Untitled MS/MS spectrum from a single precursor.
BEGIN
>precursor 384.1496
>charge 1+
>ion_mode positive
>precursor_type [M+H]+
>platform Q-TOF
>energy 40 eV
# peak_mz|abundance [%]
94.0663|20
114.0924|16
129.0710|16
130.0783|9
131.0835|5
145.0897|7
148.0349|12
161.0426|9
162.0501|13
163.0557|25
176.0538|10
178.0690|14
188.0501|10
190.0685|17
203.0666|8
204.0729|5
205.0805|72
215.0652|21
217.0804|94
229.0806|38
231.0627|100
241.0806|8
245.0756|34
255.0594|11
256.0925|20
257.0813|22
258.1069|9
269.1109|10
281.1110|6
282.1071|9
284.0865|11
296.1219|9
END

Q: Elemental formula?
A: C19H21N5O2S
Q: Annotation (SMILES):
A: Cc1ccc(-c2csc(NC(=O)c3cn(CC4(C)COC4)nn3)n2)c(C)c1
